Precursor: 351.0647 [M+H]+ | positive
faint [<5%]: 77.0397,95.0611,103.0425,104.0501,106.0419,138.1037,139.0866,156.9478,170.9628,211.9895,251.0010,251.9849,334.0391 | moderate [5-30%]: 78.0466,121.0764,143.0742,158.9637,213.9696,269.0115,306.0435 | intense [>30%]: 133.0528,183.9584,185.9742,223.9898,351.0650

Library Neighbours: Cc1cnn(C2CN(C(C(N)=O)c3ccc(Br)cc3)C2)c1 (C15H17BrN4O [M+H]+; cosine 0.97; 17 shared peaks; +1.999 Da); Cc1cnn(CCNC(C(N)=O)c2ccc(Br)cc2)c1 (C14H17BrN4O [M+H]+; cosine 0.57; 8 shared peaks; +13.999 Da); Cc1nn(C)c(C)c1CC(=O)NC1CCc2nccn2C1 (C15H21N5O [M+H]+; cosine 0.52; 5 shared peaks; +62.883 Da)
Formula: C17H16Cl2N2O2
Groups: amide; benzene ring; aryl chloride
Smiles: CC(CNC(=O)C(=O)Nc1cc(Cl)cc(Cl)c1)c1ccccc1
Name: N-(3,5-dichlorophenyl)-N'-(2-phenylpropyl)ethanediamide
Instrument: Bruker timsTOF Pro 2
Collision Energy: 20/40/60 eV combined
